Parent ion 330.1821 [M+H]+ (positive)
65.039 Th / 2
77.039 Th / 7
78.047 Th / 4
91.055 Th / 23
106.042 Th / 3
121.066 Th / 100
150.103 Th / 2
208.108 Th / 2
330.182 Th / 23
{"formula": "C18H23N3O3", "smiles": "COc1cccc(COCC(=O)N2CCCC(c3ccn[nH]3)C2)c1", "instrument": "Bruker timsTOF Pro 2", "collision_energy": "stepped 20/40/60 eV", "ccs": "169.4"}
